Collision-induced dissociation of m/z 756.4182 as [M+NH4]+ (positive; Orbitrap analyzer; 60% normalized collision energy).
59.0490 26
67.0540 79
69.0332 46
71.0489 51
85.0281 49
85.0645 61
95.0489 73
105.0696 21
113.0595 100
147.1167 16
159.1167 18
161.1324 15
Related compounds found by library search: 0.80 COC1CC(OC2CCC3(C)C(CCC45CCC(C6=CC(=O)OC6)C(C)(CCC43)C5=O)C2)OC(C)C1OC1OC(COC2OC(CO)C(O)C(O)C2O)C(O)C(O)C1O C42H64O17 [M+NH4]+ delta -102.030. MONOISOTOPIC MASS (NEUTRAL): 738.3827. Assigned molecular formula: C38H58O14. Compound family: Lipids and lipid-like molecules > Steroids and steroid derivatives > Steroid lactones. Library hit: Urechitoxin. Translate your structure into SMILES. O(C(C)=O)C1CC2(O)C3CCC4CC(OC5CC(OC)C(OC6OC(CO)C(O)C(O)C6O)C(C)O5)CCC4(C)C3CCC2(C)C1C1=CC(=O)OC1.
